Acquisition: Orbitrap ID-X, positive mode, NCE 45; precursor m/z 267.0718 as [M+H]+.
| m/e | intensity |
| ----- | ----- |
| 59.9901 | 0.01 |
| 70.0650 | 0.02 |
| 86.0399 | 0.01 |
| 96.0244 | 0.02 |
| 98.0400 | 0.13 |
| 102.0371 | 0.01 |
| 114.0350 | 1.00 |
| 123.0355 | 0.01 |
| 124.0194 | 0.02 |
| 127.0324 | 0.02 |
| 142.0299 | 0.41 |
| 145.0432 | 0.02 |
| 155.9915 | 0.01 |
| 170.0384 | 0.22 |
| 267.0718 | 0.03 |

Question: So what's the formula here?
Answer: C11H11FN4OS
Question: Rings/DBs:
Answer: 8
Question: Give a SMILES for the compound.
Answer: CCCc1nnc(NC(=O)c2ccc(F)cn2)s1
